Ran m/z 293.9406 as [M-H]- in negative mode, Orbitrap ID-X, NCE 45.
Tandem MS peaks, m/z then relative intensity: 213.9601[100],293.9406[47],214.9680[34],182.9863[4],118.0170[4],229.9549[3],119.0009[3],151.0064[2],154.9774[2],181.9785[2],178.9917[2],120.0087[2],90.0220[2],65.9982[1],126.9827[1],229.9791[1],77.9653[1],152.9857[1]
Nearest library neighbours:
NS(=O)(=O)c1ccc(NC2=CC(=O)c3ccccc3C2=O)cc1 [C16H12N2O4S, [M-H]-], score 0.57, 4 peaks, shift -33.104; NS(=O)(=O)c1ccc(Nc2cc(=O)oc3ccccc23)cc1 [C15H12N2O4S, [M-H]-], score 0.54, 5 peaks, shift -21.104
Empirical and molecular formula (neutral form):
C7H6ClN3O4S2
Hydrogen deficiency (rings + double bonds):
6
What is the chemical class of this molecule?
Thiadiazines / Benzothiadiazines
Write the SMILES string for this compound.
NS(=O)(=O)c1cc2c(cc1Cl)NC=NS2(=O)=O
What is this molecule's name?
chlorothiazide
